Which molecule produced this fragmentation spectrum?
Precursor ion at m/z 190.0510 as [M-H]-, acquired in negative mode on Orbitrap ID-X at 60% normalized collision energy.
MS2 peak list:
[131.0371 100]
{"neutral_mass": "191.0582", "precursor_ion": "C10H8NO3-", "fragments": "131.0371 C8H5NO-", "formula": "C10H9NO3", "rdbe": "7", "groups": "carboxylic acid, methoxy, benzene ring, indole", "smiles": "COc1c(C(=O)O)[nH]c2ccccc12"}
